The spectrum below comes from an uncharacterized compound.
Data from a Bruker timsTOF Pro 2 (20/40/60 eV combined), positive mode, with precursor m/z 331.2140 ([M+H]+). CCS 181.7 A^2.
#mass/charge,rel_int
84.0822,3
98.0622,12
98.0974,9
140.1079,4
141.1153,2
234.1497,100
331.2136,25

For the [M+H]+ case the neutral comes to 331.2140 - 1.0073 = 330.2067 Da.
Entry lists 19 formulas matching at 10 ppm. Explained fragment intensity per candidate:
C15H27FN4O3 0.0 ppm, 91%
C11H26N10S +1.4 ppm, 88%
C18H26N4O2 +3.5 ppm, 91%
C11H23FN10O +8.1 ppm, 91%
Candidate C18H26N4O2 preferred (+3.5 ppm, RDBE 8); candidates such as C15H27FN4O3 achieve the same coverage only with more heteroatom kinds.
Going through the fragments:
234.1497 C14H20NO2+, loss of C4H7N3
140.1079 C8H14NO+, loss of C10H13N3O
98.0974 C6H12N+, loss of C12H15N3O2
84.0822 C5H10N+, loss of C13H17N3O2
Substructure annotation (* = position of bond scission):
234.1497 *CN1CC(COc2ccccc2)OC(C)(C)C1
140.1079 *CC1CN(C*)CC(C)(C)O1
Match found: C18H26N4O2 / c1(CN2CC(COc3ccccc3)OC(C)(C)C2)nnc(C)n1C
